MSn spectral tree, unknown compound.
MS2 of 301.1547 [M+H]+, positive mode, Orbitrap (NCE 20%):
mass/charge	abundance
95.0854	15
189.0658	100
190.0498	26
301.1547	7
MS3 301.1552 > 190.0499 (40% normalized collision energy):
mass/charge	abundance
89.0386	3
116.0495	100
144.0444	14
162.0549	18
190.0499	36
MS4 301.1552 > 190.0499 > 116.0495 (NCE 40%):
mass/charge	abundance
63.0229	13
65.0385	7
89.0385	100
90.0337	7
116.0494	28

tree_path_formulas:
C17H21N2O3+ -(C7H13N)-> C10H8NO3+ -(C2H2O3)-> C8H6N+
Formula	C17H20N2O3
Smiles	O=C(NC1CCC(CO)CC1)c1coc(-c2ccccc2)n1
Name	2-phenyl-N-[(1r,4r)-4-(hydroxymethyl)cyclohexyl]-1,3-oxazole-4-carboxamide
